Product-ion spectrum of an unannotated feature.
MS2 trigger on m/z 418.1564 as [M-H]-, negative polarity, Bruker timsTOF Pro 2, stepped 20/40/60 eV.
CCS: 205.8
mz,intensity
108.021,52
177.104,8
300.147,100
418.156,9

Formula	C19H25N5O4S
Smiles	c1cccc(OC)c1N1CCN(C(=O)Nc2ccnn2C2CCS(=O)(=O)C2)CC1
Name	N-[1-(1,1-dioxo-1lambda6-thiolan-3-yl)-1H-pyrazol-5-yl]-4-(2-methoxyphenyl)piperazine-1-carboxamide
